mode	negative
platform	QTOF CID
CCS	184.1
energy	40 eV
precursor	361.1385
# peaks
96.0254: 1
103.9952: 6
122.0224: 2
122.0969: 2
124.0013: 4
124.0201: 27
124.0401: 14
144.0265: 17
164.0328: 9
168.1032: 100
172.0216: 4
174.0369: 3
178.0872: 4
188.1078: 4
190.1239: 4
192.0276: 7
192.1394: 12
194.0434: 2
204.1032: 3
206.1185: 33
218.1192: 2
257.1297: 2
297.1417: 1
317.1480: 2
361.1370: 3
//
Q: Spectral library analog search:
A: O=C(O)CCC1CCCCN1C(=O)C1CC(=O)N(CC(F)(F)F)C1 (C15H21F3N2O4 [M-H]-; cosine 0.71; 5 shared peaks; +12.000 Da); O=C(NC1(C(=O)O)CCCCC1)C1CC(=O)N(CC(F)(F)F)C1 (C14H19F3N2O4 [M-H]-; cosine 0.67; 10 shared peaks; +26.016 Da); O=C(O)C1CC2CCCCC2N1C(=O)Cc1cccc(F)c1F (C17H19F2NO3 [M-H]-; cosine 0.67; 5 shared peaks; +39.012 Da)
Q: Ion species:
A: [M-H]-
Q: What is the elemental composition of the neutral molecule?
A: C16H21F3N2O4
Q: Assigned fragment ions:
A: 206.1185 C12H16NO2-, 192.1394 C12H18NO-, 192.0276 C7H5F3NO2-, 168.1032 C9H14NO2-, 164.0328 C6H5F3NO-, 144.0265 C6H4F2NO-, 124.0401 C6H6NO2-, 124.0201 C6H3FNO-
Q: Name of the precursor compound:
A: 1-[5-oxo-1-(2,2,2-trifluoroethyl)pyrrolidine-3-carbonyl]-octahydro-1H-indole-2-carboxylic acid
Q: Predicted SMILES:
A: O=C(O)C1CC2CCCCC2N1C(=O)C1CC(=O)N(CC(F)(F)F)C1
